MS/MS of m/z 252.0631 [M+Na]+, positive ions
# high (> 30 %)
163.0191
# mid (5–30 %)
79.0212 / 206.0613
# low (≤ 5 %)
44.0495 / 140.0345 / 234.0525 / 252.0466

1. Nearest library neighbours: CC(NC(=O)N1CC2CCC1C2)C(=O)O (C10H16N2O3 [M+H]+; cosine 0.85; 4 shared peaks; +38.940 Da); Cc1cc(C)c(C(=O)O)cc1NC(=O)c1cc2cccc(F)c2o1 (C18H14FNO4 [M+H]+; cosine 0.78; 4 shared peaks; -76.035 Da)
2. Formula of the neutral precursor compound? C13H11NO3
3. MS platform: Orbitrap ID-X
4. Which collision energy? NCE 30%
